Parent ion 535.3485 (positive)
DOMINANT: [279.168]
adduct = [2M+Na]+
formula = C13H24N2O3
fragments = 279.168 C13H24N2NaO3+
instrument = Bruker timsTOF Pro 2
collision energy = 20 eV
ccs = 229.0
